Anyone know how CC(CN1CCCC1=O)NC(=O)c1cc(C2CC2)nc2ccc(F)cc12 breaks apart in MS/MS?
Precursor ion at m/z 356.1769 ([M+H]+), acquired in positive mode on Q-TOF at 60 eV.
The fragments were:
+++ over 30%:
185.0642; 186.0714; 187.0792
++ 5 to 30%:
126.0915; 146.0404; 160.0560; 172.0562; 231.0929
Ion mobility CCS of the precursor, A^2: 185.1
